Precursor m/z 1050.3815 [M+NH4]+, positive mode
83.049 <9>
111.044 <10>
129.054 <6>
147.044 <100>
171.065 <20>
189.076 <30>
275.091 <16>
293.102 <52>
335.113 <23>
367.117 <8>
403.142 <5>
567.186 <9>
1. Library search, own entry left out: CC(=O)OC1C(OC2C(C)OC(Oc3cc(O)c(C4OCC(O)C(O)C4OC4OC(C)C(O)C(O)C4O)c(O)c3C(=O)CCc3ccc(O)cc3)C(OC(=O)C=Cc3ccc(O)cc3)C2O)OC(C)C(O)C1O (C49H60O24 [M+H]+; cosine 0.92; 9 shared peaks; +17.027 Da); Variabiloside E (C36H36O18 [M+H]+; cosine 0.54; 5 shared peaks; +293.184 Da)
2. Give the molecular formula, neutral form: C49H60O24
3. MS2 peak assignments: 189.076 C8H13O5+, 171.065 C8H11O4+, 147.044 C9H7O2+
4. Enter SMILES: c1(O)cc(OC2OC(CO)C(O)C2O)c(C(=O)CCc2ccc(O)cc2)c(O)c1C1OC(C)C(OC2OC(C)C(OC3OC(C)C(OC(C)=O)C(O)C3O)C(OC(=O)C=Cc3ccc(O)cc3)C2O)C(O)C1O
5. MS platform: Orbitrap ID-X
6. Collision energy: NCE 20
